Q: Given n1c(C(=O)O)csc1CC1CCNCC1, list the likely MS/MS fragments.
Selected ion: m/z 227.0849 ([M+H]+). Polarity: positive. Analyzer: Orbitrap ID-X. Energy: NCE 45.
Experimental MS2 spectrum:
+++, above 30% of base peak: m/z 82.0650 [C5H8N+], 181.0795 [C9H13N2S+], 209.0744 [C10H13N2OS+], 210.0584 [C10H12NO2S+]
++, 5-30%: m/z 56.0494 [C3H6N+], 99.0262, 140.0528 [C7H10NS+], 153.0480 [C7H9N2S+], 156.0113 [C6H6NO2S+], 182.0271 [C8H8NO2S+], 192.0477 [C10H10NOS+], 227.0851 [C10H15N2O2S+]
